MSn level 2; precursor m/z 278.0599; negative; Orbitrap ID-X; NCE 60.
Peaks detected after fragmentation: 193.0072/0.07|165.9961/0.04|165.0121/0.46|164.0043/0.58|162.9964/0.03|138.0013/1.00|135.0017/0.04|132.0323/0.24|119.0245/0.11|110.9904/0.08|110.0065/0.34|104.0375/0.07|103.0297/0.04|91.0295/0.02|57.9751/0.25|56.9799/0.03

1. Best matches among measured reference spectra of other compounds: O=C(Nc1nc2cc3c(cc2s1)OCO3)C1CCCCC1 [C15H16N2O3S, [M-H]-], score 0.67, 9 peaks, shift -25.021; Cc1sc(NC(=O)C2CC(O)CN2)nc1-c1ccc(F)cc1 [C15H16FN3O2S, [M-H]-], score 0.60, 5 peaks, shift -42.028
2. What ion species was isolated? [M-H]-
3. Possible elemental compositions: C11H15ClFNO4 (-0.7 ppm), C12H13N3O3S (-2.1 ppm), C6H16Cl2FN5O2 (+2.4 ppm); 21 CHNOPSFCl formulas within 5 ppm
4. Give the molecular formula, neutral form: C12H13N3O3S
5. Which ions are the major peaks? 193.0072 C8H5N2O2S-, 165.9961 C7H4NO2S-, 165.0121 C7H5N2OS-, 164.0043 C7H4N2OS-, 138.0013 C6H4NOS-
6. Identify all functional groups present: urea; benzene ring; thiazole
7. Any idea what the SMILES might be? CC(C)NC(=O)Nc1nc2cc3c(cc2s1)OCO3
